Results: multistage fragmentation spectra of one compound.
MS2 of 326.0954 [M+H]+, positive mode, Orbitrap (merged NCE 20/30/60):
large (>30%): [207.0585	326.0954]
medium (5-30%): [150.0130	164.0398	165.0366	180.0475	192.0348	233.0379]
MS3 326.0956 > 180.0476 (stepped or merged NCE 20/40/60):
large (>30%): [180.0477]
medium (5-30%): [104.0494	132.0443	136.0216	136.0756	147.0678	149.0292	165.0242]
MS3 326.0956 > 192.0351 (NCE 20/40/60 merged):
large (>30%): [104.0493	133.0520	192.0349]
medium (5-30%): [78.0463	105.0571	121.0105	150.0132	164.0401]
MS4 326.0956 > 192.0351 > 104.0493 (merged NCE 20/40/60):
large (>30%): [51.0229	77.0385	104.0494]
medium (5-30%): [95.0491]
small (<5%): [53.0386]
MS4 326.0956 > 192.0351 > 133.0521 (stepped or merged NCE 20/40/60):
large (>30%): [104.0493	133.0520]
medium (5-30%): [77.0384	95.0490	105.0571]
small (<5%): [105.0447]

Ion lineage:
C17H16N3O2S+ -(C8H8NO)-> C9H8N2OS+ -(C2H2NOS)-> C7H6N+
C17H16N3O2S+ -(C8H8NO)-> C9H8N2OS+ -(CHNS)-> C8H7NO+
Molecular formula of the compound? C17H15N3O2S
Any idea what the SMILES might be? n1c(-c2ccc(OC)cc2)csc1NC(=O)Nc1ccccc1
